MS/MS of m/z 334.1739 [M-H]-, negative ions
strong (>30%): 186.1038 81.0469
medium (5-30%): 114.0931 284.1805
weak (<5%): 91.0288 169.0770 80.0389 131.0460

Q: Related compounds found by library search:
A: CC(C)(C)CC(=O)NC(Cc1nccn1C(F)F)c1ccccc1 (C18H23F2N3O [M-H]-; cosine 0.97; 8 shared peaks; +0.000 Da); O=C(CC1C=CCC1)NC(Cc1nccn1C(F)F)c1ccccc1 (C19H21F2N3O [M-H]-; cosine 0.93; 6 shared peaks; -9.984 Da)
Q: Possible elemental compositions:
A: C18H23F2N3O (+0.8 ppm), C13H26FN5O2S (+6.1 ppm), C12H26ClN7O2 (-7.4 ppm), C16H31ClNO2P (+9.2 ppm); 28 CHNOPSFCl formulas within 10 ppm
Q: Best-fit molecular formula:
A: C18H23F2N3O
Q: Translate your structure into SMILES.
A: c1(C(Cc2nccn2C(F)F)NC(=O)CCC(C)C)ccccc1
Q: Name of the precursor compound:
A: N-{2-[1-(difluoromethyl)-1H-imidazol-2-yl]-1-phenylethyl}-4-methylpentanamide
Q: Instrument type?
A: Bruker timsTOF Pro 2
Q: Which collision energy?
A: 40 eV
Q: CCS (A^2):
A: 180.3
